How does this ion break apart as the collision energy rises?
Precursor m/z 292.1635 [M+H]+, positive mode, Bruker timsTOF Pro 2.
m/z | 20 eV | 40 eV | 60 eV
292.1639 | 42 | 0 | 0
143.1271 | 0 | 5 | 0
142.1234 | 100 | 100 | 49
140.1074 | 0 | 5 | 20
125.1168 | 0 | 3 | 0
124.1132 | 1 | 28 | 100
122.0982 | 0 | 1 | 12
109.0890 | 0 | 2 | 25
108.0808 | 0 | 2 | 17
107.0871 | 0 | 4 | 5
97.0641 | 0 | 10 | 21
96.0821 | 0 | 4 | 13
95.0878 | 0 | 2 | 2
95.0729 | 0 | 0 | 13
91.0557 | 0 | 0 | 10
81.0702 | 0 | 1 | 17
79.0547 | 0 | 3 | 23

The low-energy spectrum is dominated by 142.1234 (C8H16NO+), the high-energy spectrum by 124.1132 (C8H14N+).
1. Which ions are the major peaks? 142.1234 C8H16NO+, 140.1074 C8H14NO+, 124.1132 C8H14N+, 109.0890 C7H11N+, 108.0808 C7H10N+, 97.0641 C6H9O+, 96.0821 C6H10N+, 95.0729 C6H9N+
2. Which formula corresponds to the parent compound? C13H20F3N3O
3. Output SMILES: CC(O)C1CCN(Cc2nccn2CC(F)(F)F)CC1
